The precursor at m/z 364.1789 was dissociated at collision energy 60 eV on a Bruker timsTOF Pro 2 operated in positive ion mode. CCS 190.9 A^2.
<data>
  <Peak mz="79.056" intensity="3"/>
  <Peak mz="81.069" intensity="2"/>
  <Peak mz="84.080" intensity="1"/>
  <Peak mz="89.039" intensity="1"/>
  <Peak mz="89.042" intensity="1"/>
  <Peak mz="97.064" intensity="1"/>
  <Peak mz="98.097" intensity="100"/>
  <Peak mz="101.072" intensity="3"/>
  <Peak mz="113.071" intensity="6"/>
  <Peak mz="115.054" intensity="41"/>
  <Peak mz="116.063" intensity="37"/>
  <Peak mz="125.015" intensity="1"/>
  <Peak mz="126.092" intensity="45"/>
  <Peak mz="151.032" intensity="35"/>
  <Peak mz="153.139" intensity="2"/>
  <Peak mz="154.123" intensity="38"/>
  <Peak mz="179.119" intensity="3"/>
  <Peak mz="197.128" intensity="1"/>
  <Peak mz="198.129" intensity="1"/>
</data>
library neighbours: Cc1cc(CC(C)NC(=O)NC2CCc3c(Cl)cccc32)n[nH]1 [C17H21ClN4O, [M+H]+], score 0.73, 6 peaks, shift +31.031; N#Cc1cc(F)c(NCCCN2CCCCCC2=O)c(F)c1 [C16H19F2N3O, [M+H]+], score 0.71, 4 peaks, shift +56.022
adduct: [M+H]+
candidate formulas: C19H26ClN3O2 (+0.7 ppm), C15H27FN3O4P (-1.9 ppm), C14H26ClF4N3O (+4.3 ppm); 55 CHNOPSFCl formulas within 10 ppm
formula: C19H26ClN3O2
fragments: 126.092 C7H12NO+, 98.097 C6H12N+, 79.056 C6H7+
smiles: Cc1nn(Cc2ccccc2Cl)c(C)c1CNCC1(O)CCOCC1
